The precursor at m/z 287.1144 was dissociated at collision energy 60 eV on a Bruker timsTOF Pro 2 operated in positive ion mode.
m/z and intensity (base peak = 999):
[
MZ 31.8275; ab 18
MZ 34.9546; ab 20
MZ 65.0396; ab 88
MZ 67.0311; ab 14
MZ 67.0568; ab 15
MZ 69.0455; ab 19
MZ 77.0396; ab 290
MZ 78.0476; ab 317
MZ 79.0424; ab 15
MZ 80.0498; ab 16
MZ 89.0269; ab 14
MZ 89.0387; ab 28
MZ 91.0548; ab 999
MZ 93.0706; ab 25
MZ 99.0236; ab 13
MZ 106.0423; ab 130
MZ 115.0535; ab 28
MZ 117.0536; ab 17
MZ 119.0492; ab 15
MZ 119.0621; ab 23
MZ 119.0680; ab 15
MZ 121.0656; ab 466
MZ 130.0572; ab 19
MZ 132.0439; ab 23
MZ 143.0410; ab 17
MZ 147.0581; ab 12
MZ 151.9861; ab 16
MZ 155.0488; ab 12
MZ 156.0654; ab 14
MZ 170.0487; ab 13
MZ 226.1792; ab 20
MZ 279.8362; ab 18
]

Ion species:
[M+H]+
Molecule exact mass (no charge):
286.1066
Identify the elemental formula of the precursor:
C14H15N4O3+
Fragmentation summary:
121.0656 C8H9O+; 91.0548 C7H7+; 78.0476 C6H6+; 77.0396 C6H5+; 65.0396 C5H5+
What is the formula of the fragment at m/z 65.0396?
C5H5+
Identify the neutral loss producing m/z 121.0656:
C6H6N4O2
Which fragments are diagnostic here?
91.0548 = benzyl/tropylium; 77.0396 = phenyl
Based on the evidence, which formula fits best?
C14H14N4O3
Number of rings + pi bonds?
10
What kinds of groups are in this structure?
methoxy, benzene ring
Assigned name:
5-[(3-methoxyphenyl)methyl]-3-[(5-methyl-1,2,4-oxadiazol-3-yl)methyl]-1,2,4-oxadiazole
Structure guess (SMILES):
COc1cccc(Cc2nc(Cc3noc(C)n3)no2)c1
